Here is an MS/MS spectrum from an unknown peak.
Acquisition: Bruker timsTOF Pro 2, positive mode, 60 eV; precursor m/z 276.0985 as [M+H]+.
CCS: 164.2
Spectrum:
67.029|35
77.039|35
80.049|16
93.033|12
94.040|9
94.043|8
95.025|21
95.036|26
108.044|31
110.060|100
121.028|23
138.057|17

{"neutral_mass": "275.0906", "precursor_ion": "C13H14N3O4+", "fragments": "110.060 C6H8NO+; 77.039 C6H5+; 67.029 C3H3N2+", "diagnostic_ions": "77.039 = phenyl", "formula": "C13H13N3O4", "rdbe": "9", "groups": "amide, methoxy, benzene ring", "name": "N-(3,4-dimethoxyphenyl)-6-oxo-1,6-dihydropyridazine-3-carboxamide", "smiles": "COc1ccc(NC(=O)c2ccc(=O)[nH]n2)cc1OC"}
